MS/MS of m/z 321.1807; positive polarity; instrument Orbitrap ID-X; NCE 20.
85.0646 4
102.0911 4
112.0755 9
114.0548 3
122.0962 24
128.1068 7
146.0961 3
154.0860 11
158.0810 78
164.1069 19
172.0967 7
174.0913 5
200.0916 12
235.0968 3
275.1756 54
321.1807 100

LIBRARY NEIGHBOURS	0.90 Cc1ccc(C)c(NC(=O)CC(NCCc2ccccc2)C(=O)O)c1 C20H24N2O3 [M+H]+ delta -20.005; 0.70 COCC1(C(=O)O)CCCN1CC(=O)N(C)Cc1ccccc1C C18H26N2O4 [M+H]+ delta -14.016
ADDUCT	[M+H]+
FORMULA	C17H24N2O4
FRAGMENTS	275.1756 C16H23N2O2+; 158.0810 C7H12NO3+; 122.0962 C8H12N+
SMILES	C(CC(=O)Nc1ccccc1CC)(NCC1CCCO1)C(=O)O
NAME	4-(2-ethylanilino)-4-oxo-2-(oxolan-2-ylmethylamino)butanoic acid
